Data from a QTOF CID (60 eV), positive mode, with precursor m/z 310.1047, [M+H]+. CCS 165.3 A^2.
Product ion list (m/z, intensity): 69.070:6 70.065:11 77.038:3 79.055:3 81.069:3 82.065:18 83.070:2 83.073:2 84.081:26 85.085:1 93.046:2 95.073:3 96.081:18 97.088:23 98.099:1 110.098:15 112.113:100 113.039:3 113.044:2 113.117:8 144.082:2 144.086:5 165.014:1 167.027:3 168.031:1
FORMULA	C14H19N3OS2
GROUPS	tertiary amine, thioether, piperidine, thiophene, pyrimidine
SMILES	CN1CCCC(CSc2nc3ccsc3c(=O)n2C)C1
